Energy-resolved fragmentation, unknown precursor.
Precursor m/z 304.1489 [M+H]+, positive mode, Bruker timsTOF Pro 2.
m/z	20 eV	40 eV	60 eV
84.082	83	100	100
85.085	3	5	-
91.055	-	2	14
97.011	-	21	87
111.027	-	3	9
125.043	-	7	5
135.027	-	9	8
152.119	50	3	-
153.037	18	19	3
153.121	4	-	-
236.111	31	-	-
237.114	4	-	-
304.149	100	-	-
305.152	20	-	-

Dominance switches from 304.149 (C16H22N3OS+) to 84.082 (C5H10N+) across the collision energy range.
Fragments	236.111 C13H18NOS+; 153.037 C8H9OS+; 152.119 C8H14N3+; 97.011 C5H5S+; 84.082 C5H10N+
Formula	C16H21N3OS
Smiles	c1ccn(C2CCCN(C(=O)CCCc3cccs3)C2)n1
